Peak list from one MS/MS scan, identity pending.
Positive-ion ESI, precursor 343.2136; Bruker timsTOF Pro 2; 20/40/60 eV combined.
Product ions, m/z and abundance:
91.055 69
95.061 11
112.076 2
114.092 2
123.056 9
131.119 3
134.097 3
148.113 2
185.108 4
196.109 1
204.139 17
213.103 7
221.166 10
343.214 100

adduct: [M+H]+
formula: C19H26N4O2
groups: amide; tertiary amine; benzene ring; pyrazole
smiles: C1CCN(Cc2ccccc2)CC(CNC(=O)Cc2cc(C)[nH]n2)O1
